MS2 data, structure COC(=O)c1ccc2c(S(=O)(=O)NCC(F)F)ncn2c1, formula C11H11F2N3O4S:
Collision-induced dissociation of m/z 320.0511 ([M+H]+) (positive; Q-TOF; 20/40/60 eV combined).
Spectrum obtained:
         #  ProductMz  Rel. Int.
         1    239.013       0.91
         2    175.051       0.42
         3    164.035       0.37
         4    148.039       0.11
         5    147.056       0.09
         6    136.040       1.00
         7    120.044       0.11
         8     92.050       0.09
